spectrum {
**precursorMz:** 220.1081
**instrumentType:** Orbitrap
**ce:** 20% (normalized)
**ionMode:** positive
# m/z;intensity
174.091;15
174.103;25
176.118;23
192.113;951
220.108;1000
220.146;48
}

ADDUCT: [M+H]+
FORMULA: C11H13N3O2
NEUTRAL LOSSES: CO (carbon monoxide) to 192.113
SMILES: Cc1cc(C(=O)O)nc2c(C(C)C)cnn12
